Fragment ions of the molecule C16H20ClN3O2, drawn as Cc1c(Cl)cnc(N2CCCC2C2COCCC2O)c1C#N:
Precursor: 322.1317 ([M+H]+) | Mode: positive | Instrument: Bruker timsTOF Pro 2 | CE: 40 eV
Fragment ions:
≤ 5 %: 79.056 [C6H7+], 153.023 [C7H6ClN2+], 206.048 [C10H9ClN3+], 218.049 [C11H9ClN3+], 232.065 [C12H11ClN3+], 234.080 [C12H13ClN3+], 246.080 [C13H13ClN3+]
5–30 %: 151.006 [C7H4ClN2+], 168.033 [C7H7ClN3+], 178.018 [C8H5ClN3+], 194.050 [C9H9ClN3+], 203.038 [C11H8ClN2+], 274.111 [C15H17ClN3+], 304.122 [C16H19ClN3O+]
> 30 %: 180.033 [C8H7ClN3+], 220.064 [C11H11ClN3+]
CCS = 172.8
